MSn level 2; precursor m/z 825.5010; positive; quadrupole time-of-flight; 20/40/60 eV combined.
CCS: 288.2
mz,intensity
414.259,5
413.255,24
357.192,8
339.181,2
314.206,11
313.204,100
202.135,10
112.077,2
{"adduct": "[2M+H]+", "formula": "C23H32N4O3", "precursor_ion": "C46H65N8O6+", "fragments": "413.255 C23H33N4O3+; 357.192 C19H25N4O3+; 313.204 C18H25N4O+; 202.135 C12H16N3+", "rdbe": "10", "smiles": "C1CC(C(=O)N2CCC(c3c[nH]c4ncccc34)CC2)CCN1C(=O)OC(C)(C)C", "name": "tert-butyl 4-(4-{1H-pyrrolo[2,3-b]pyridin-3-yl}piperidine-1-carbonyl)piperidine-1-carboxylate"}
